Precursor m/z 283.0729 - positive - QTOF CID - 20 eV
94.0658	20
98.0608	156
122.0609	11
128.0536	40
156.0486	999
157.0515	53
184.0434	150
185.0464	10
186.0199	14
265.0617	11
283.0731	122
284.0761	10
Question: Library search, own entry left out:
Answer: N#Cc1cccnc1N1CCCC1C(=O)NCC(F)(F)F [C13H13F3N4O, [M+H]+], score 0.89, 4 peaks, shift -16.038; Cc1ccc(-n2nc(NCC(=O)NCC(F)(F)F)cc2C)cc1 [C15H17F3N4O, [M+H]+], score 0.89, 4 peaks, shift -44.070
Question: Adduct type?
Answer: [M+H]+
Question: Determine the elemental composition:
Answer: C10H13F3N2O2S
Question: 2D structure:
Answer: CC12CCC(=O)N1C(C(=O)NCC(F)(F)F)CS2
